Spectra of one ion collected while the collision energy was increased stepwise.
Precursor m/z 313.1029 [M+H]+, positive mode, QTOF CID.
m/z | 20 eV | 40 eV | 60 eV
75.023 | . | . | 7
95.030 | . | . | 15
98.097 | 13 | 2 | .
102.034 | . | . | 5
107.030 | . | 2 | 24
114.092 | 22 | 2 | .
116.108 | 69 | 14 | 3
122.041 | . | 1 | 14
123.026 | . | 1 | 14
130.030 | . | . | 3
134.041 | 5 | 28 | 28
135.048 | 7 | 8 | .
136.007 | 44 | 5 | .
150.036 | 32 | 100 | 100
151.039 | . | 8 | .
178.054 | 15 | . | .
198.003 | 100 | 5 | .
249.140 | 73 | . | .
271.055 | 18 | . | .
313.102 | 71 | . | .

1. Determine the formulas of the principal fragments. 271.055 C11H12FN2O3S+; 198.003 C8H5FNO2S+; 178.054 C6H12NO3S+; 136.007 C3H6NO3S+; 134.041 C8H5FN+; 116.108 C6H14NO+; 114.092 C6H12NO+; 98.097 C6H12N+
2. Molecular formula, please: C14H17FN2O3S
3. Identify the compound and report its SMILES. CC1COCCN(S(=O)(=O)c2c[nH]c3cccc(F)c23)C1
